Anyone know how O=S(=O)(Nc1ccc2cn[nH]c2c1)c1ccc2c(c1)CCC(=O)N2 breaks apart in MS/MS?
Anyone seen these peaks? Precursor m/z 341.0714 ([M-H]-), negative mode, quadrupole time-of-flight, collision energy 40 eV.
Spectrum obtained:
m/z 130.041 intensiteit 12; m/z 131.048 intensiteit 15; m/z 132.056 intensiteit 44; m/z 145.053 intensiteit 10; m/z 146.061 intensiteit 62; m/z 210.022 intensiteit 100; m/z 247.087 intensiteit 14; m/z 249.103 intensiteit 28; m/z 277.109 intensiteit 45; m/z 313.064 intensiteit 15; m/z 341.071 intensiteit 58
